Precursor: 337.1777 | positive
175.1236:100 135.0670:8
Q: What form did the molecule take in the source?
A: [M+H]+
Q: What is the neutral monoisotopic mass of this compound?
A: 336.1699
Q: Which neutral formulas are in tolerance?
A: C18H20N6O (+1.7 ppm), C15H30ClN2O2P (-8.7 ppm), C16H30Cl2N2O (-9.2 ppm); 41 CHNOPSFCl formulas within 10 ppm
Q: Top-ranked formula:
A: C18H20N6O
Q: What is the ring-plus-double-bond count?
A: 12
Q: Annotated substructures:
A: amide; tertiary amine; pyridine; piperidine; pyrazole; pyrimidine
Q: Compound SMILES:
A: O=C(Nc1ccnc2ccnn12)C1CCCCN1Cc1cccnc1
Q: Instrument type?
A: Bruker timsTOF Pro 2
Q: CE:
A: 20 eV
Q: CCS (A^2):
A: 251.3
